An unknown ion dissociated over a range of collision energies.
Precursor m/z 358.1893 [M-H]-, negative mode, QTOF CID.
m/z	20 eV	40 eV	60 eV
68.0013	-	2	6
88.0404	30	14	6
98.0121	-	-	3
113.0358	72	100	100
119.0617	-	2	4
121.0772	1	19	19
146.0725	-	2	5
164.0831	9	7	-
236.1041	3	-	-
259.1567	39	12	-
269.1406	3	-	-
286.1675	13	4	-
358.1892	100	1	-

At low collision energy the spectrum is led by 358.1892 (C18H24N5O3-); at high energy, 113.0358 (C4H5N2O2-) takes over.
- Formula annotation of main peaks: 286.1675 C15H20N5O-, 121.0772 C7H9N2-, 113.0358 C4H5N2O2-
- Molecular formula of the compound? C18H25N5O3
- Which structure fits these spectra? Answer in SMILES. COCc1nc(C2CCCCCN2C(=O)c2[nH]nc3c2CCCC3)no1
